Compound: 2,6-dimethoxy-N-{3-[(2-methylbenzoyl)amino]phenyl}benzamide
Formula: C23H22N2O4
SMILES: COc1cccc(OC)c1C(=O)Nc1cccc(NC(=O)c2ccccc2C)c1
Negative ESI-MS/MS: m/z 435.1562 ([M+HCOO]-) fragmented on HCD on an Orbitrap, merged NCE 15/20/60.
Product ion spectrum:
30-100%: 251.0816 [C15H11N2O2-]	389.1506
5-30%: 44.9976	108.0210	159.0191 [C8H3N2O2-]
0-5%: 41.9980 [CNO-]	123.0445 [C7H7O2-]	133.0401 [C7H5N2O-]
